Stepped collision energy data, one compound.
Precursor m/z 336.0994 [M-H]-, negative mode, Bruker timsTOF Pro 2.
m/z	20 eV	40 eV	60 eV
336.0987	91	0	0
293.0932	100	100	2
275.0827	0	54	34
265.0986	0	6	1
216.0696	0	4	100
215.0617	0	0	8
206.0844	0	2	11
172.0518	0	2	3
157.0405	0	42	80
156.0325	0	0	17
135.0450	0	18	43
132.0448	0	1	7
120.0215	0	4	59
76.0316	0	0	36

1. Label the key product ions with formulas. 157.0405 C9H5N2O-, 135.0450 C8H7O2-, 76.0316 C6H4-
2. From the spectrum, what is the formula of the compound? C18H15N3O4
3. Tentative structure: c1cc(C(=O)OC)ccc1C(=O)Nc1ccc(-c2nnco2)cc1C
